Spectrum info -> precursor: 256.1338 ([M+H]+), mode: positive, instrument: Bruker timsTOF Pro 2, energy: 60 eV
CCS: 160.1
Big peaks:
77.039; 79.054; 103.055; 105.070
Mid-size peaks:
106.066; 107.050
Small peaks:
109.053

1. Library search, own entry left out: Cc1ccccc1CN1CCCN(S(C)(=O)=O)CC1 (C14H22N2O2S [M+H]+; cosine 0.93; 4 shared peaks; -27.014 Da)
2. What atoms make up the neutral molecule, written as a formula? C16H17NO2
3. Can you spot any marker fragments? 77.039 = phenyl
4. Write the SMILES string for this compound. Cc1ccc(CC(=O)Nc2ccc(C)cc2O)cc1
